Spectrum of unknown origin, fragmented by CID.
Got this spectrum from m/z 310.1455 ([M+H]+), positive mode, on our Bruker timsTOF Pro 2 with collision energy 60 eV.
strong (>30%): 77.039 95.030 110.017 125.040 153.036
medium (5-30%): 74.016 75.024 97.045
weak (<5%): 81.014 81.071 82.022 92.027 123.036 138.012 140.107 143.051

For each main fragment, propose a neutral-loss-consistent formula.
153.036 C8H6FO2+; 125.040 C7H6FO+; 110.017 C6H3FO+; 97.045 C6H6F+; 95.030 C6H4F+
Which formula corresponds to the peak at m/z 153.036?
C8H6FO2+
Neutral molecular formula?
C16H20FNO4
Sum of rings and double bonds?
7
Deduced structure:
COc1ccc(C(=O)N2CCCCC2CCC(=O)O)cc1F
